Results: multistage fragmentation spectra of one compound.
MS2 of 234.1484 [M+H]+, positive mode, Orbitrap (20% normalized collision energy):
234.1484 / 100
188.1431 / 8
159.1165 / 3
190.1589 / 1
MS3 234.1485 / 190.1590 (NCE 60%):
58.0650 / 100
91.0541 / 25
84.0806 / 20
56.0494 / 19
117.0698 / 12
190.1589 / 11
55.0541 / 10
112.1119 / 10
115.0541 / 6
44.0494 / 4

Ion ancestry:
C14H20NO2+, minus CO2 gives C13H20N+
Question: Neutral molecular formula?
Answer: C14H19NO2
Question: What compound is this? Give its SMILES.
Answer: CCN1CCC(C(=O)O)(c2ccccc2)CC1
Question: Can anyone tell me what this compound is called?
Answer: 1-ethyl-4-phenylpiperidine-4-carboxylic acid
